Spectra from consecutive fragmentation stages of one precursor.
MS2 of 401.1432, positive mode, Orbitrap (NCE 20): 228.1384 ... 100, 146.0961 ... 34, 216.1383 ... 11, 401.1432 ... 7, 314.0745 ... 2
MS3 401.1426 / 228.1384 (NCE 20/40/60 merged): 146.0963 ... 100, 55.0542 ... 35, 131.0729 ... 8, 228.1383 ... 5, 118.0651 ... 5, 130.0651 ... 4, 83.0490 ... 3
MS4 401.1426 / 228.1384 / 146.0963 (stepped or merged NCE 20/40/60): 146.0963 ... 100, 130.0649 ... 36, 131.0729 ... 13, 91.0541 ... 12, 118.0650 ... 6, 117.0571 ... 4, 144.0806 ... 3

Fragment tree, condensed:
C22H23ClFN2O2+, minus C7H5ClFNO gives C15H18NO+, minus C5H6O gives C10H12N+
ADDUCT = [M+H]+
FORMULA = C22H22ClFN2O2
SMILES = C1CCN(C(=O)C2CCC2)c2ccc(CNC(=O)c3cc(F)ccc3Cl)cc21
NAME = 2-CHLORO-N-[(1-CYCLOBUTANECARBONYL-1,2,3,4-TETRAHYDROQUINOLIN-6-YL)METHYL]-5-FLUOROBENZAMIDE
